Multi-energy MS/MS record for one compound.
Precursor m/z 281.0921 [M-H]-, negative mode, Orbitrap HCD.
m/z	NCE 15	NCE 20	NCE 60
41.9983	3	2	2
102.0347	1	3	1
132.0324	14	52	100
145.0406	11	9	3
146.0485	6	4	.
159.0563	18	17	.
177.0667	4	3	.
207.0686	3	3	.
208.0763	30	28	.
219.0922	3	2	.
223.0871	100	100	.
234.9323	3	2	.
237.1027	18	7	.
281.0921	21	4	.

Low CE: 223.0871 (C14H11N2O-) most intense. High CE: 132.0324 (C7H4N2O-) most intense.
1. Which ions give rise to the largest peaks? 237.1027 C15H13N2O-, 223.0871 C14H11N2O-, 208.0763 C14H10NO-, 159.0563 C9H7N2O-, 145.0406 C8H5N2O-, 132.0324 C7H4N2O-
2. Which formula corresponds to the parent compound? C16H14N2O3
3. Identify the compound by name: bendazac
4. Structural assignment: C(Oc1nn(Cc2ccccc2)c2ccccc12)C(=O)O
